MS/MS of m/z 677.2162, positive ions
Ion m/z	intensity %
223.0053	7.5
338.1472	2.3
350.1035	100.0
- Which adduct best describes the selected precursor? [2M+Na]+
- what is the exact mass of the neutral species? 327.1140
- what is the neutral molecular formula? C15H21NO5S
- MS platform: Bruker timsTOF Pro 2
- CE: stepped 20/40/60 eV
- CCS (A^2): 251.5
